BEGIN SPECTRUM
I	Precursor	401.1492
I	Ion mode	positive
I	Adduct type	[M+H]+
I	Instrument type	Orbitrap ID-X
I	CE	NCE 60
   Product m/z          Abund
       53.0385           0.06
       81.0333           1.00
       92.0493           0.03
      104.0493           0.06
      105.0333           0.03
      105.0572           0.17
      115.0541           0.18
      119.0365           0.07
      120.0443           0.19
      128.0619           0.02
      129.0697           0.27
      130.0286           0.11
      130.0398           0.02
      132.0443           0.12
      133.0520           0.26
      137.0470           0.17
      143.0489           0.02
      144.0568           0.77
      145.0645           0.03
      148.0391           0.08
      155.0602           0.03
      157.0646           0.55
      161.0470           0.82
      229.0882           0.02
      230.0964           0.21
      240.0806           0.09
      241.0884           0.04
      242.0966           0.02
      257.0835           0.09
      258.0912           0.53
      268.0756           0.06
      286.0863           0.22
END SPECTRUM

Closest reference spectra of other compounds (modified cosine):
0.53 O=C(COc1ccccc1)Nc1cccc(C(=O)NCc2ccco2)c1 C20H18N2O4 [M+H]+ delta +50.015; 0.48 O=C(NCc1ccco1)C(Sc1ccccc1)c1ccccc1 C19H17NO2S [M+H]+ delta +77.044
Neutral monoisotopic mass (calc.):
400.1423
Q: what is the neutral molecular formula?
C24H20N2O4
Candidate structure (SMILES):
O=C(COc1ccc2ccccc2c1)Nc1ccccc1C(=O)NCc1ccco1
